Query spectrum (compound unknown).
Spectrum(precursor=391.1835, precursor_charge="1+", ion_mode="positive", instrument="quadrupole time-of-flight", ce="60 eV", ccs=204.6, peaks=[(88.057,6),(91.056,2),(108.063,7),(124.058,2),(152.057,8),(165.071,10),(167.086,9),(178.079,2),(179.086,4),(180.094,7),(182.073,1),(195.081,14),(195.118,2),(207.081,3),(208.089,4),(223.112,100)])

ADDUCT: [M+H]+
FORMULA: C21H24F2N2O3
NAME: 3-(2,2-difluoroethyl)-3-(2-hydroxyethyl)-1-{[4-(2-methyl-2,3-dihydro-1-benzofuran-5-yl)phenyl]methyl}urea
SMILES: C1c2cc(-c3ccc(CNC(=O)N(CCO)CC(F)F)cc3)ccc2OC1C
